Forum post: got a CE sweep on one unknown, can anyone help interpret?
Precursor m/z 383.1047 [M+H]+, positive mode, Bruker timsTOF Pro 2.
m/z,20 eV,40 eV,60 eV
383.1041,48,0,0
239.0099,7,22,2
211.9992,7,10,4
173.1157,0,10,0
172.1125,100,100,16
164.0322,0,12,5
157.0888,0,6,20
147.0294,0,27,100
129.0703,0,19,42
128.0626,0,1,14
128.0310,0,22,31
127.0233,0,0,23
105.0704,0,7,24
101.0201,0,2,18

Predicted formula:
C18H17F3N2O2S
Suggested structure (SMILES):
Cc1cccc(C2=CCN(S(=O)(=O)c3ccc(C(F)(F)F)nc3)CC2)c1
